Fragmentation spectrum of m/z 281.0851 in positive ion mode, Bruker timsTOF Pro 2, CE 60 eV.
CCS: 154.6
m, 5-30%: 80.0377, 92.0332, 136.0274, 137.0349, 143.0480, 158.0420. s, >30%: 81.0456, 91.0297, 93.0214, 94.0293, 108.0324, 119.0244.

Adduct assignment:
[M+H]+
Which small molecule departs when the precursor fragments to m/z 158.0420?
C5H5N3O
Assigned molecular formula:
C12H10F2N4O2
Which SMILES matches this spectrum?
O=C(Nc1cccc(OCC(F)F)n1)c1ccnnc1
Name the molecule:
N-[6-(2,2-difluoroethoxy)pyridin-2-yl]pyridazine-4-carboxamide
